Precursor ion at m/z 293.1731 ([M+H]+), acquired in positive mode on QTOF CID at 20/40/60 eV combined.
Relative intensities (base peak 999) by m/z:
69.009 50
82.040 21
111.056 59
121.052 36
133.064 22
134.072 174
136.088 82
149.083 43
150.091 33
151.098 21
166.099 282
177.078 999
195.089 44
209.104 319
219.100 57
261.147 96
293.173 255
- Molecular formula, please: C13H20N6O2
- Can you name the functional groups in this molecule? methoxy
- Name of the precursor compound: N-[2-(methoxymethyl)-5H,6H,7H,8H-[1,2,4]triazolo[1,5-a]pyridin-8-yl]-3-(propan-2-yl)-1,2,4-oxadiazol-5-amine
- Can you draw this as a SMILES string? COCc1nc2n(n1)CCCC2Nc1nc(C(C)C)no1
